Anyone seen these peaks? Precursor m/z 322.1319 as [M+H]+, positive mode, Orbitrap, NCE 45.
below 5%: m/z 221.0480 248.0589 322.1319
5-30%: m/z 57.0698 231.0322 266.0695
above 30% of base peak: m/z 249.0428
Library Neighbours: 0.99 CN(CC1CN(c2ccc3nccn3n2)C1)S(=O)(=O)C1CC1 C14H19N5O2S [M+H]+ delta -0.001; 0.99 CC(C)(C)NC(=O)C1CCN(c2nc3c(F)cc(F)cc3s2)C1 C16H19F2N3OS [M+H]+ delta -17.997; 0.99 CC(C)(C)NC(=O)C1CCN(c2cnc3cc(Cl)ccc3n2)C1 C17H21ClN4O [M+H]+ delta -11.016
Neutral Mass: 321.1244
Formula: C16H20ClN3O2
Fragments: 266.0695 C12H13ClN3O2+; 249.0428 C12H10ClN2O2+; 231.0322 C12H8ClN2O+; 221.0480 C11H10ClN2O+; 57.0698 C4H9+
Neutral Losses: C4H8 (butene) to 266.0695
Diagnostic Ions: 57.0698 = butyl cation
Groups: amide; benzene ring; pyrrolidine; aryl chloride
Smiles: CC(C)(C)NC(=O)C1CCN(c2nc3ccc(Cl)cc3o2)C1
